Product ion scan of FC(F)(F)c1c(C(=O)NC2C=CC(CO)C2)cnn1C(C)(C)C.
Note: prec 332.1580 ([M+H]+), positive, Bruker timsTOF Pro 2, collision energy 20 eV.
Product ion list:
276.096 51 C11H13F3N3O2+
236.101 97 C9H13F3N3O+
180.039 999 C5H5F3N3O+
160.032 51
97.065 26 C6H9O+
79.055 129
